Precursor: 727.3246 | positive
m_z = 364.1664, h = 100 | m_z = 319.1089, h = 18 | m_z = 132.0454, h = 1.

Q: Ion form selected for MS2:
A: [2M+H]+
Q: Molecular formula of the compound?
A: C21H21N3O3
Q: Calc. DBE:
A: 13
Q: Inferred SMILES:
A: CCNC(=O)c1ccc(C)c(NC(=O)Cn2ccc(=O)c3ccccc32)c1
Q: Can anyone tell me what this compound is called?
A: N-ethyl-4-methyl-3-[2-(4-oxo-1,4-dihydroquinolin-1-yl)acetamido]benzamide
Q: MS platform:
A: Bruker timsTOF Pro 2
Q: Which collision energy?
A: 20/40/60 eV combined
Q: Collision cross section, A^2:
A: 260.2
